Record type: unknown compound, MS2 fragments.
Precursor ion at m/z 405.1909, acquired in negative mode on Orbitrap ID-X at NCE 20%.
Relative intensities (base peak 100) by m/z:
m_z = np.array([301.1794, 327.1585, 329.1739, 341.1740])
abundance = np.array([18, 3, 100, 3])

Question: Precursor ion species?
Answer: [M+HCOO]-
Question: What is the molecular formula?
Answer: C21H28O5
Question: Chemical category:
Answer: Hydroxysteroids
Question: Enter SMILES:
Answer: CC12CCC(=O)C=C1CCC1C2C(=O)CC2(C)C1CCC2(O)C(=O)CO
Question: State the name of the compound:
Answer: cortisone
